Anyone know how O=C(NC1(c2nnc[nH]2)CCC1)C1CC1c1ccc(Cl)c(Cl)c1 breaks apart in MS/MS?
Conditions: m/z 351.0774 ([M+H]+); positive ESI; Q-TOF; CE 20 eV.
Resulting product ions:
- Big peaks: 122.0717 [C6H8N3+]
- Mid-size peaks: 139.0983 [C6H11N4+],212.9871 [C10H7Cl2O+],351.0788 [C16H17Cl2N4O+]
- Small peaks: 178.0181
Ion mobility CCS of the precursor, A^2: 189.9
